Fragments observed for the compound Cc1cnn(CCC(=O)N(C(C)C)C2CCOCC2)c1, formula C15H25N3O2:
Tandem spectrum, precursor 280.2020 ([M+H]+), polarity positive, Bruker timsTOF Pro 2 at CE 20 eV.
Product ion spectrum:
- m/z:280.203 | I:493
- m/z:198.149 | I:999
- m/z:196.145 | I:39
- m/z:156.102 | I:71
- m/z:144.139 | I:71
- m/z:137.071 | I:878
- m/z:114.092 | I:480
- m/z:85.065 | I:25
- m/z:83.060 | I:118
